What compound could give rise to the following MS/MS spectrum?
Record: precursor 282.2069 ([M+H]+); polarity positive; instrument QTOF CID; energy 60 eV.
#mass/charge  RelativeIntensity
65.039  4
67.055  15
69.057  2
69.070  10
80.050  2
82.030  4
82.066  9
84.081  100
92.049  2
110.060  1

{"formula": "C16H27NO3", "smiles": "O=C(CC1CCC1)N1CCC(OCC2CCOC2)CC1"}
